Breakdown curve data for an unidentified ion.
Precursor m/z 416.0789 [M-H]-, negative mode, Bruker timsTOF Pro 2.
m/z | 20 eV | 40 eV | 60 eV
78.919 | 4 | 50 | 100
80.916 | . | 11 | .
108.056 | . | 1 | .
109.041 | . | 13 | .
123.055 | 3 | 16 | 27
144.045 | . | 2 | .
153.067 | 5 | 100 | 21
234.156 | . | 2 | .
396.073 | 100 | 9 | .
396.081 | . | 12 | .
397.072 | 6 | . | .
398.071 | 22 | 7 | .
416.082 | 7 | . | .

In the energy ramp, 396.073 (C17H20BrFN3O2-) starts as the base peak and 78.919 (Br-) ends as it.
Formula: C17H22BrF2N3O2
Smiles: O=C(NC1CCN(c2ccccc2Br)C1)C1COCCN1CC(F)F
